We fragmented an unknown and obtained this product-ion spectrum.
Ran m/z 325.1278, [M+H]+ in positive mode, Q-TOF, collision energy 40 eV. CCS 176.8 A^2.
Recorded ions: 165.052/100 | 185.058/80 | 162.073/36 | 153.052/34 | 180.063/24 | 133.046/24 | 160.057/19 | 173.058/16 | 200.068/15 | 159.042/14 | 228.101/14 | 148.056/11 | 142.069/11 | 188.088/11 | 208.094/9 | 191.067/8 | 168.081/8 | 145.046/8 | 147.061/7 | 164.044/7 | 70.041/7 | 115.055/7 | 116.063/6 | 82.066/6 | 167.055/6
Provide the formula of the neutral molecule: C15H15F3N4O
2D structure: CC(C(=O)NC1CC1c1ccccc1C(F)(F)F)n1cncn1
